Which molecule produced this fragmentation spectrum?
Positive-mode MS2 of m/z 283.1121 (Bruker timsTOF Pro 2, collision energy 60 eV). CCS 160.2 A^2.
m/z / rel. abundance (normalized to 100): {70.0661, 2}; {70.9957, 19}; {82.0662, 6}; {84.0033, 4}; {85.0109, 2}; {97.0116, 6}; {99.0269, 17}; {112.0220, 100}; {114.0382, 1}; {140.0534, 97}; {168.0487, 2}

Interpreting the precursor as [M+H]+ gives M = 283.1121 - 1.0073, i.e. 282.1048 Da.
Accurate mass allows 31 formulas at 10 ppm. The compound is C13H18N2O3S (+3.6 ppm, 6 rings plus double bonds).
Top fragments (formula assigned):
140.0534 C7H10NS+, loss of C6H9NO3
112.0220 C5H6NS+, loss of C8H13NO3
97.0116 C5H5S+, loss of C8H14N2O3
82.0662 C5H8N+, loss of C8H11NO3S
Explained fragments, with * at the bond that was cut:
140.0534 *CCCc1csc(C)n1
112.0220 *Cc1csc(C)n1
Pretty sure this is C(=O)(O)C1CCCN1C(=O)CCCc1csc(C)n1 - formula checks out as C13H18N2O3S.
